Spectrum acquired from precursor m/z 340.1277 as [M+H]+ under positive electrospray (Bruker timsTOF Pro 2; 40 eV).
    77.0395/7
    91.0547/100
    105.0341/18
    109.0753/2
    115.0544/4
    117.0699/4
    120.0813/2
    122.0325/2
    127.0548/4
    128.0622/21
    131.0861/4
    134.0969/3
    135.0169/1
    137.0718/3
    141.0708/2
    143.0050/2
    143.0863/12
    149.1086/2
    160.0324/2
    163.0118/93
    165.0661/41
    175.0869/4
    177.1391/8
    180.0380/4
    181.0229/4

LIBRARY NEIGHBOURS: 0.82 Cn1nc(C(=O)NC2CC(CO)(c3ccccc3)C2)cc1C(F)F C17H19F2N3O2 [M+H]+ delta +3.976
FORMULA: C16H16F3N3O2
FRAGMENTS: 180.0380 C5H5F3N3O+; 163.0118 C5H2F3N2O+; 134.0969 C9H12N+; 117.0699 C9H9+; 115.0544 C9H7+; 91.0547 C7H7+
GROUPS: amide, alcohol, benzene ring, imidazole, trifluoromethyl
SMILES: O=C(NC1CC(CO)(c2ccccc2)C1)c1nc[nH]c1C(F)(F)F
